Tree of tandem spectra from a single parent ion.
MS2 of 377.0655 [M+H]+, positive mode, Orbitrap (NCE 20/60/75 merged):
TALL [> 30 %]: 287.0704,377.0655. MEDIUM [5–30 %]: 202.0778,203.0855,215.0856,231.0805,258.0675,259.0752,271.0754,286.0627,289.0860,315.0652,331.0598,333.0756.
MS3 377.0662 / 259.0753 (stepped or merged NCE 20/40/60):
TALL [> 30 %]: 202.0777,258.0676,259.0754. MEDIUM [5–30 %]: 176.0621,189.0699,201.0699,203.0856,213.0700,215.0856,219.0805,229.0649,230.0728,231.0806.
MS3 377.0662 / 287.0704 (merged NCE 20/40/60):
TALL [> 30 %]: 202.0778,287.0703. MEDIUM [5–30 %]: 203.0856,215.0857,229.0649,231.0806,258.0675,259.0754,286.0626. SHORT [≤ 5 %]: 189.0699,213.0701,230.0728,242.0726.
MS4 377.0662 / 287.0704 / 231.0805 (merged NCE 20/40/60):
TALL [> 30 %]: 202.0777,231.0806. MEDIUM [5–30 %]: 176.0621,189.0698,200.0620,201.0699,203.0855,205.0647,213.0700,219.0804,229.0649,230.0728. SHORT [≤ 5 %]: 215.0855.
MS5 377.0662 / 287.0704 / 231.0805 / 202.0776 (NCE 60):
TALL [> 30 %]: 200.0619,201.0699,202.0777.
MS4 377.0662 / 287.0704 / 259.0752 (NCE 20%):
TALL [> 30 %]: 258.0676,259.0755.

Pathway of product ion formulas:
C21H13O7+, minus C3H2O5 gives C18H11O2+
C21H13O7+, minus C2H2O4 gives C19H11O3+, minus C2O2 gives C17H11O+, minus CHO gives C16H10+
C21H13O7+, minus C2H2O4 gives C19H11O3+, minus CO gives C18H11O2+
Formula: C21H12O7
Smiles: Oc1ccc2c(c1)Oc1cc(O)ccc1C21OC(=O)c2ccc(C(=O)O)cc21
Name: 6-Carboxyfluorescein
